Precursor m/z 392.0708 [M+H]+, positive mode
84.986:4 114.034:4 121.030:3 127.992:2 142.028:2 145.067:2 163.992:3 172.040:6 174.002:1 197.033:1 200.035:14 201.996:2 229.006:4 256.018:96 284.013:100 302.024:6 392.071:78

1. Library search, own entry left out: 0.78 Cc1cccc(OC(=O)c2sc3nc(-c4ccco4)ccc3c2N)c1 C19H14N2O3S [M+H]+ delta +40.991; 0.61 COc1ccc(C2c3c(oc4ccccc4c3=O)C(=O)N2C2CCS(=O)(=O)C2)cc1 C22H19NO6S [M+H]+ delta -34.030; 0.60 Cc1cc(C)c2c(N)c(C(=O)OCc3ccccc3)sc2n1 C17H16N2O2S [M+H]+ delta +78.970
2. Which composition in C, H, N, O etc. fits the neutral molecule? C20H13N3O4S
3. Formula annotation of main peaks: 284.013 C13H6N3O3S+; 256.018 C12H6N3O2S+; 200.035 C11H6NO3+; 172.040 C10H6NO2+; 114.034 C8H4N+
4. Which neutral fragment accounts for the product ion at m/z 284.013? C7H8O
5. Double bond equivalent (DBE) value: 16
6. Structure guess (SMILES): c1ccc2oc3c(c(=O)c2c1)C(c1ccc(OC)cc1)N(c1nncs1)C3=O
7. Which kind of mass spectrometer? Bruker timsTOF Pro 2
8. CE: 20/40/60 eV combined
9. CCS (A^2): 275.7
